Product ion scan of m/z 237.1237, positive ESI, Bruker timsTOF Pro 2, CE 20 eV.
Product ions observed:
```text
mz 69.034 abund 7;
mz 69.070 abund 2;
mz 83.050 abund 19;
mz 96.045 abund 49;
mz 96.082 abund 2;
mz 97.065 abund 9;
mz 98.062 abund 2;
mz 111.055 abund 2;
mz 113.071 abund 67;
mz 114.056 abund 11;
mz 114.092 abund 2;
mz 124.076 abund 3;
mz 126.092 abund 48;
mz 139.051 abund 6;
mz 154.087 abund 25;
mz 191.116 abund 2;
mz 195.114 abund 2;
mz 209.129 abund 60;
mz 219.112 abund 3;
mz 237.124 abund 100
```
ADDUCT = [M+H-H2O]+
FRAGMENTS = 209.129 C11H17N2O2+, 154.087 C8H12NO2+, 126.092 C7H12NO+, 113.071 C5H9N2O+, 96.045 C5H6NO+
NEUTRAL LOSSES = CO (carbon monoxide) to 209.129
FORMULA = C12H18N2O4
SMILES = Cc1conc1CNC(=O)CC(C)(C)CC(=O)O
